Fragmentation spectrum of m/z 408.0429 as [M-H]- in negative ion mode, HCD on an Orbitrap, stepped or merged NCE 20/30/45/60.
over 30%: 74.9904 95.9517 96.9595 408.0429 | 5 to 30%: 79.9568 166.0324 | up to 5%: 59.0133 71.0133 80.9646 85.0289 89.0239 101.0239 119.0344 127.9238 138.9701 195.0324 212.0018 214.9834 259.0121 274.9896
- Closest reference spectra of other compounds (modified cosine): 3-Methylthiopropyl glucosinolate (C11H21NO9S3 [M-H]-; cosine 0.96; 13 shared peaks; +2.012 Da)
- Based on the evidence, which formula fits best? C14H19NO9S2
- Assigned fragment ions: 96.9595 HO4S-; 95.9517 O4S-; 74.9904 C2H3OS-
- Chemical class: Organooxygen compounds
- Which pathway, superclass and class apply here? Amino acids and Peptides / Amino acid glycosides / Glucosinolates
- Known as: Glucotropaeolin
- Any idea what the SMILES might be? c1ccccc1CC(=NOS(=O)(=O)O)SC1OC(CO)C(O)C(O)C1O
- Which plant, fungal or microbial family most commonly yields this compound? Brassicaceae
